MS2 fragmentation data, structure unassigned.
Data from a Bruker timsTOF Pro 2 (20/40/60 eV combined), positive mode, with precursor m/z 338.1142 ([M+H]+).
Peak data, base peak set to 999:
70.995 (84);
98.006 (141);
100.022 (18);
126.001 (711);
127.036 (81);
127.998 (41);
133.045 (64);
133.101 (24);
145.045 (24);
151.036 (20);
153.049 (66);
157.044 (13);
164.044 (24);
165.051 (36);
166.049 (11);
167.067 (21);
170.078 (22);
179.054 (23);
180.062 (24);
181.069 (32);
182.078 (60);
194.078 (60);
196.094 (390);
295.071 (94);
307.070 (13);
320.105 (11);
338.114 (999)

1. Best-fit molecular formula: C16H17F2N3OS
2. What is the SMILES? Cc1ncsc1C(=O)NC1CCN(C)C1c1ccc(F)c(F)c1
